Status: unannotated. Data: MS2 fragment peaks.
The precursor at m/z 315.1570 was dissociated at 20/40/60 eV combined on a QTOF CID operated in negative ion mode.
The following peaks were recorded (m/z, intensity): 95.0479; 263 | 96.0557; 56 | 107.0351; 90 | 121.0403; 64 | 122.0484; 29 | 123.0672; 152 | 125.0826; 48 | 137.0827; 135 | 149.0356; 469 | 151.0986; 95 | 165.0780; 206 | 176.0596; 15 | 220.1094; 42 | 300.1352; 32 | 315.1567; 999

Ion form [M-H]-; neutral M computed as 315.1570 + 1.0073 = 316.1643.
Considering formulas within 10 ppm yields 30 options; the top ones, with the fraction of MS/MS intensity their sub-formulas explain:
C10H21ClN10 +1.1 ppm, 100%
C15H20N6O2 -1.6 ppm, 100%
C12H21FN6O3 -5.2 ppm, 100%
C13H25N4O3P -6.8 ppm, 100%
C15H25FN2O2S +7.0 ppm, 77%
Fragment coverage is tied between C15H20N6O2 and C10H21ClN10; the assignment is C15H20N6O2 (-1.6 ppm, RDBE 9).
Fragment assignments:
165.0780 C7H9N4O-, loss of C8H10N2O
151.0986 C7H11N4-, loss of C8H8N2O2
149.0356 C7H5N2O2-, loss of C8H14N4
137.0827 C6H9N4-, loss of C9H10N2O2
123.0672 C5H7N4-, loss of C10H12N2O2
Substructures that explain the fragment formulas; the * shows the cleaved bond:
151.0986 *C1Cn2c(C)nnc2CN1C
123.0672 *N(C)Cc1nnc(C)n1*
Identified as c1(C)nnc2n1CC(C(=O)Nc1ccc(OC)nc1C)N(C)C2 (molecular formula C15H20N6O2).
